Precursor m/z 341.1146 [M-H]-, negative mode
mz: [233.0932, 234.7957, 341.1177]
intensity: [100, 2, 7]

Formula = C18H18N2O5
Fragments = 233.0932 C12H13N2O3-
Smiles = COC(=O)c1ccc2c(c1)CCC(NC(=O)Cc1ccco1)C(=O)N2
Instrument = Bruker timsTOF Pro 2
Collision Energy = 20 eV
Ccs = 261.9
